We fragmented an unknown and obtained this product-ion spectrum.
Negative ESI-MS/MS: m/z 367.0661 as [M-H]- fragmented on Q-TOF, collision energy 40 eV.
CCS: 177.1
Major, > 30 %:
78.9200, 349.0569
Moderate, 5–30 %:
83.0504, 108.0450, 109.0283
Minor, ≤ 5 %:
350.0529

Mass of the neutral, [M-H]- basis: 367.0661 + 1.0073 = 368.0734 Da
Allowing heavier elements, C16H21BrN2O3 fits at -0.5 ppm (RDBE 7).
Breaking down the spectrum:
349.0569 C16H18BrN2O2-, loss of water (H2O)
109.0283 C6H5O2-, loss of C10H15BrN2O
108.0450 C6H6NO-, loss of C10H14BrNO2
83.0504 C5H7O-, loss of C11H13BrN2O2
78.9200 Br-, loss of C16H20N2O3; bromide
Candidate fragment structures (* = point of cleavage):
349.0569 *C(=O)C(C)(C)CC(=O)NC1CCN(c2ccccc2Br)C1
109.0283 *C(=O)CC(C)(C)C(*)=O
The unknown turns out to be 3-{[1-(2-bromophenyl)pyrrolidin-3-yl]carbamoyl}-2,2-dimethylpropanoic acid; its formula is C16H21BrN2O3 and its SMILES is CC(C)(CC(=O)NC1CCN(c2ccccc2Br)C1)C(=O)O.
